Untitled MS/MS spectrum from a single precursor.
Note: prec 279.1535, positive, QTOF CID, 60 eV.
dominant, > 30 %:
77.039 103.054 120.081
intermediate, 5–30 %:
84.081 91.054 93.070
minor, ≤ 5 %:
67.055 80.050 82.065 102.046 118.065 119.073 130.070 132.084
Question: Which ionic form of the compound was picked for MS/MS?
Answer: [M+H]+
Question: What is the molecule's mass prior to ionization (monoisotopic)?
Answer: 278.1453
Question: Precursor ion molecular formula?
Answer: C15H23N2OS+
Question: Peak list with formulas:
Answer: 120.081 C8H10N+; 103.054 C8H7+; 91.054 C7H7+; 84.081 C5H10N+; 77.039 C6H5+
Question: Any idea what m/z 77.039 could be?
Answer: C6H5+
Question: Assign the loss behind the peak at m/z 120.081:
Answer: C7H13NOS
Question: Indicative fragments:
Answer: 120.081 = phenylalanine immonium; 91.054 = benzyl/tropylium; 77.039 = phenyl
Question: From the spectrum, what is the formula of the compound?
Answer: C15H22N2OS
Question: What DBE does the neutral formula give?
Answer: 6
Question: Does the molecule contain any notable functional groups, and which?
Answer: amide, primary amine, thioether, benzene ring, pyrrolidine
Question: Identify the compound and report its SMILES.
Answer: c1ccccc1CC(N)C(=O)N1CCC(CSC)C1
